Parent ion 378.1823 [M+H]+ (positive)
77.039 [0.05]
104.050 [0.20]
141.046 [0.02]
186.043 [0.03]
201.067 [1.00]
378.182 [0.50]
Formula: C22H23N3O3
Fragments: 201.067 C11H9N2O2+; 186.043 C10H6N2O2+; 77.039 C6H5+
Rdbe: 13
Groups: amide, phenol, methoxy, benzene ring, piperidine, pyrazole
Smiles: COc1cn(-c2ccccc2)nc1C(=O)N1CCC(c2ccc(O)cc2)CC1
Instrument: Bruker timsTOF Pro 2
Collision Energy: 20/40/60 eV combined
Ccs: 198.8
